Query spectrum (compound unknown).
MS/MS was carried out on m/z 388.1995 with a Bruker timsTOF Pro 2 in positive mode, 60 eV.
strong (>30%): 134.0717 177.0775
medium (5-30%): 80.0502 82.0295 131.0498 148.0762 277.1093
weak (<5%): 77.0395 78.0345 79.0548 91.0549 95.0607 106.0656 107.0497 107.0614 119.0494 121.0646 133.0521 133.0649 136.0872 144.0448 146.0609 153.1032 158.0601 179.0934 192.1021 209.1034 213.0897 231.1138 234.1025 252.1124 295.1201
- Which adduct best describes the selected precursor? [M+H]+
- So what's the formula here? C19H25N5O4
- 2D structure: COCc1nc2n(n1)CC(NC(=O)N1CCOC(c3cccc(O)c3)C1)CC2
